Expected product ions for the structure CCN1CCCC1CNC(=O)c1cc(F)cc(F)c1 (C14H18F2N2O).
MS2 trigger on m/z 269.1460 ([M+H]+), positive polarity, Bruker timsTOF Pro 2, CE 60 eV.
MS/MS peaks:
70.0652 (3, C4H8N+), 82.0650 (3, C5H8N+), 84.0808 (26, C5H10N+), 98.0966 (14, C6H12N+), 112.1123 (11, C7H14N+), 113.0201 (100, C6H3F2+), 141.0151 (27, C7H3F2O+), 141.0268 (7)
CCS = 160.0
